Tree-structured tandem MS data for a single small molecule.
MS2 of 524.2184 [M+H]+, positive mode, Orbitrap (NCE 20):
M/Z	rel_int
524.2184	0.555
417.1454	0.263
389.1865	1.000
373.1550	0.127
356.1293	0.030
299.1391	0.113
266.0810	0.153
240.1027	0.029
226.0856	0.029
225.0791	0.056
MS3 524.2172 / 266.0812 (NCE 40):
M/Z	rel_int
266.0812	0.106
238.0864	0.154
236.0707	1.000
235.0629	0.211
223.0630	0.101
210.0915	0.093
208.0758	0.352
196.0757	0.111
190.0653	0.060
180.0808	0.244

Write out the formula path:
C31H30N3O5+, minus C15H18N2O2 gives C16H12NO3+
What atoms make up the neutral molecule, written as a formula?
C31H29N3O5
Structural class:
Diazanaphthalenes / Benzodiazines
2D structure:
COc1ccc(C2Nc3cccc(O)c3C(=O)N2Cc2ccccc2)cc1COc1ccc(NC(C)=O)cc1
